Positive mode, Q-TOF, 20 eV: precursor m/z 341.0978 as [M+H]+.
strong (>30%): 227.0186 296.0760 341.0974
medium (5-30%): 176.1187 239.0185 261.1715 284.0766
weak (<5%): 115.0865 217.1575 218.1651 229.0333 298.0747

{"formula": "C14H21BrN4O", "rdbe": "6", "groups": "amide; tertiary amine; aniline nitrogen; pyridine; aryl bromide", "smiles": "CCC(C(N)=O)N1CCc2c(Br)cnc(N(C)C)c2C1"}
